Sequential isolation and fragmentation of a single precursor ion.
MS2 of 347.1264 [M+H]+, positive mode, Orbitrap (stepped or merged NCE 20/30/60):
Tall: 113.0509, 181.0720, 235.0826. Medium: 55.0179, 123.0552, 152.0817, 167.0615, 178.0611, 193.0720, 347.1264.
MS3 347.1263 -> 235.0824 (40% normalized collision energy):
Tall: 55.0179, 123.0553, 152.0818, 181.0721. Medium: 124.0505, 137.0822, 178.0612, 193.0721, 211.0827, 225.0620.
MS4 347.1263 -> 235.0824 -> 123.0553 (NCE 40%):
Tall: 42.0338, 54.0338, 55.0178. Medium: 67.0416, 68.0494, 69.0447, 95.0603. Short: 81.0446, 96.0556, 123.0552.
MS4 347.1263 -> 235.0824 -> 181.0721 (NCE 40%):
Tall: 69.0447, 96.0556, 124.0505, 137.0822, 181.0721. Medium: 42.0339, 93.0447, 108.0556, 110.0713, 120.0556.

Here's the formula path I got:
C15H16FN6O3+ -(C5H5FN2)-> C10H11N4O3+ -(C4H4N2O2)-> C6H7N2O+
C15H16FN6O3+ -(C5H5FN2)-> C10H11N4O3+ -(C3H2O)-> C7H9N4O2+
Formula	C15H15FN6O3
Smiles	Cn1c(=O)c2c(ncn2CCC(=O)Nc2ccncc2F)n(C)c1=O
